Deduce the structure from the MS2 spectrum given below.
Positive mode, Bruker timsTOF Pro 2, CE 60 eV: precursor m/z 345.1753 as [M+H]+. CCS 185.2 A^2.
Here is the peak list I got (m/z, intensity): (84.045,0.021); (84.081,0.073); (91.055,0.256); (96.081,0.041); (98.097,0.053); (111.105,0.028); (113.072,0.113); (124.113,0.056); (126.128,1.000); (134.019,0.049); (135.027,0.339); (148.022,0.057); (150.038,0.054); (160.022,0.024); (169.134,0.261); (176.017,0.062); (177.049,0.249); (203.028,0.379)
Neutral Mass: 344.1671
Precursor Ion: C18H25N4OS+
Fragments: 203.028 C10H7N2OS+, 177.049 C9H9N2S+, 169.134 C9H17N2O+, 126.128 C8H16N+, 91.055 C7H7+
Diagnostic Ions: 84.081 = tetrahydropyridinium (piperidine type)
Formula: C18H24N4OS
Rdbe: 9
Groups: tertiary amine; urea; benzene ring; piperidine; thiazole
Smiles: CC(CN1CCCCC1)NC(=O)Nc1nc(-c2ccccc2)cs1
